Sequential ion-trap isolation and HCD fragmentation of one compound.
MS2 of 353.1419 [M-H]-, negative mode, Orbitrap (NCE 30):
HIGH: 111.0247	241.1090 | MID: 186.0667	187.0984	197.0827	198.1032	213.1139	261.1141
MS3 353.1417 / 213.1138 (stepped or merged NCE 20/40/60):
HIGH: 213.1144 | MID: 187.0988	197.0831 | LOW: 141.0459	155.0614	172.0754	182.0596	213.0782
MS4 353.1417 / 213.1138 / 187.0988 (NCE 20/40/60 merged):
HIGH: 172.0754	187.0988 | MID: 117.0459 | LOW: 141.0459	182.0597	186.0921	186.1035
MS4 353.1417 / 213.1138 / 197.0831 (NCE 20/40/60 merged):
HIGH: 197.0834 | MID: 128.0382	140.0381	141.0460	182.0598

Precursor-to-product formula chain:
C19H18FN4O2-, minus C7H5FO2 gives C12H13N4-, minus C2H2 gives C10H11N4-
C19H18FN4O2-, minus C7H5FO2 gives C12H13N4-, minus CH4 gives C11H9N4-
Question: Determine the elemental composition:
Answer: C19H19FN4O2
Question: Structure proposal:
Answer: CCc1nc(-c2ccccc2NC(=O)C(C)Oc2ccccc2F)n[nH]1
